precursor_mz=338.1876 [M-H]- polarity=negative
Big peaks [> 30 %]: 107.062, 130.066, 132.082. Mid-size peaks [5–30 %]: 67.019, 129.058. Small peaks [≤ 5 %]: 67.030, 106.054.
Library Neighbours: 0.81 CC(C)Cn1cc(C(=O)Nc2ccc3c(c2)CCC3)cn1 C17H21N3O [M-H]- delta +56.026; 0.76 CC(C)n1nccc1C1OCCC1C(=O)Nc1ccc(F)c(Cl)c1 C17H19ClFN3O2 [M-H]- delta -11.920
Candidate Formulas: C20H25N3O2 (+0.6 ppm), C14H31Cl2N5 (-2.3 ppm), C10H26FN9OS (-4.8 ppm), C13H30FN5S2 (+6.5 ppm); 28 CHNOPSFCl formulas within 10 ppm
Formula: C20H25N3O2
Fragments: 132.082 C9H10N-, 130.066 C9H8N-, 129.058 C9H7N-, 107.062 C6H7N2-, 106.054 C6H6N2-, 67.030 C3H3N2-, 67.019 C4H3O-
Smiles: CC(C)n1nccc1C1OCCC1C(=O)Nc1ccc2c(c1)CCC2
Instrument: Bruker timsTOF Pro 2
Collision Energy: 60 eV
Ccs: 189.0
